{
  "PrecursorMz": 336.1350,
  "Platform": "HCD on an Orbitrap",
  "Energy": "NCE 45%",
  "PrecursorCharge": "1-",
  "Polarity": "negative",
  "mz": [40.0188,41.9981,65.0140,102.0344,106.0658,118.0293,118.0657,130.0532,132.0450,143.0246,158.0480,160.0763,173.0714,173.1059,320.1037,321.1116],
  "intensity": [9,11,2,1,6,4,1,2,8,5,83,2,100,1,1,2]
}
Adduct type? [M-H]-. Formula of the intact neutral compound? C19H19N3O3. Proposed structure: c1(OC)cccc(-c2cc(C(=O)Nc3cc(CO)ccc3C)[nH]n2)c1.
